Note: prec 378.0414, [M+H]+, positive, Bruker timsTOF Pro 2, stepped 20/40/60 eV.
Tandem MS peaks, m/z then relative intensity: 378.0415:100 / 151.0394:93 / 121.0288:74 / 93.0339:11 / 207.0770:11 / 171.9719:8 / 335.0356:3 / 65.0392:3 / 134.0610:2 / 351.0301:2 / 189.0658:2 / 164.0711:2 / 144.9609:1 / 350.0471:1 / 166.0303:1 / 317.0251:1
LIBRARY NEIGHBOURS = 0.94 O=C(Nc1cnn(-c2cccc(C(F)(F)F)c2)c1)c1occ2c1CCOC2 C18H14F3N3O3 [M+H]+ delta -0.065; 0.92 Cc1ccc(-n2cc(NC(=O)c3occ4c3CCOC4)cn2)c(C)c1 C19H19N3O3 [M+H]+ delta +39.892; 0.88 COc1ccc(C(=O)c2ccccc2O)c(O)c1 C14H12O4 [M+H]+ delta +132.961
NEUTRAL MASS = 377.0334
CANDIDATE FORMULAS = C17H13Cl2N3O3 (+1.9 ppm), C16H10F2N3O4P (-9.5 ppm), C10H11F4N3O6S (+9.7 ppm); 167 CHNOPSFCl formulas within 10 ppm
FORMULA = C17H13Cl2N3O3
FRAGMENTS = 151.0394 C8H7O3+, 121.0288 C7H5O2+, 93.0339 C6H5O+
SMILES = O=C(Nc1cnn(-c2ccc(Cl)cc2Cl)c1)c1occ2c1CCOC2
